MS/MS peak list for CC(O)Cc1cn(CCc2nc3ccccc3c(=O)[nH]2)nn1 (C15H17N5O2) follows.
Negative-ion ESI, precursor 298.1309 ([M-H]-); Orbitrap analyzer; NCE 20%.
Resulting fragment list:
# Abundant [over 30%]
298.1310 [C15H16N5O2-]	126.0671 [C5H8N3O-]
# Low abundance [up to 5%]
254.1048 [C13H12N5O-]	171.0560 [C10H7N2O-]	82.0409 [C3H4N3-]
